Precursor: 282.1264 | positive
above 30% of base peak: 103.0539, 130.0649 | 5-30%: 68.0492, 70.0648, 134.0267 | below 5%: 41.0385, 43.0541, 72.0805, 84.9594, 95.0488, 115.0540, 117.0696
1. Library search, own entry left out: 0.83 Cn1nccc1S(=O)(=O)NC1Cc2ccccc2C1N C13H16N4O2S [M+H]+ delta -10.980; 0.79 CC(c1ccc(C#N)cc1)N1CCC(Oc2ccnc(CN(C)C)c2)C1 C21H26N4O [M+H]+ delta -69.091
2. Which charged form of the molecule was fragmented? [M+H]+
3. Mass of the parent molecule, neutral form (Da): 281.1198
4. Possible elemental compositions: C11H21FNO4P (-0.4 ppm), C12H21ClFNO3 (-1.0 ppm), C13H19N3O2S (-2.4 ppm), C15H20ClNO2 (+3.1 ppm), C21H15N (-4.7 ppm); 10 CHNOPSFCl formulas within 5 ppm
5. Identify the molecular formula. C13H19N3O2S
6. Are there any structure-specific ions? 70.0648 = pyrrolinium (proline/pyrrolidine immonium)
7. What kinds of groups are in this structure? primary amine, sulfonamide, benzene ring, pyrrolidine
8. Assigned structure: c1ccc2c(c1)C(N)C(NS(=O)(=O)N1CCCC1)C2
9. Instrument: Orbitrap ID-X
10. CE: NCE 60
